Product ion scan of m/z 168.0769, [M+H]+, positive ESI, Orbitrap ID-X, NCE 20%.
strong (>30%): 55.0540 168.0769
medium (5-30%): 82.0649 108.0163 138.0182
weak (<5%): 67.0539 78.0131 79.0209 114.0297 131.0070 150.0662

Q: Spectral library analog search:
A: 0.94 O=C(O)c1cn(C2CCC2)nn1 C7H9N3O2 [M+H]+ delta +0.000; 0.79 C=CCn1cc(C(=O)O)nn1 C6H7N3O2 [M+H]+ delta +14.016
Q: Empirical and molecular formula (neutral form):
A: C7H9N3O2
Q: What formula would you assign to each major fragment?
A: 150.0662 C7H8N3O+, 55.0540 C4H7+
Q: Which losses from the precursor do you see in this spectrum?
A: H2O (water) to 150.0662
Q: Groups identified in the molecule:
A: carboxylic acid
Q: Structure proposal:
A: O=C(O)c1cn(CC2CC2)nn1
